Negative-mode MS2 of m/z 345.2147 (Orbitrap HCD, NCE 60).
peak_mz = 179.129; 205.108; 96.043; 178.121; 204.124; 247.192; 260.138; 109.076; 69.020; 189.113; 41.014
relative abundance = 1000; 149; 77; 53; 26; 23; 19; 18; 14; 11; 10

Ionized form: [M-H]-. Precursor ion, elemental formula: C16H25N8O-. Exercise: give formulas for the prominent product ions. 205.108 C10H13N4O-; 179.129 C9H15N4-; 178.121 C9H14N4-; 96.043 C3H4N4-. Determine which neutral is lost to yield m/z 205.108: C6H12N4. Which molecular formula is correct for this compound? C16H26N8O. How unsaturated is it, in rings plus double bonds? 8. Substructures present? amide. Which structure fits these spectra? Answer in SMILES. CCC(C)C(C(=O)Nc1n[nH]c(CCC2CCCC2)n1)n1cnnn1.
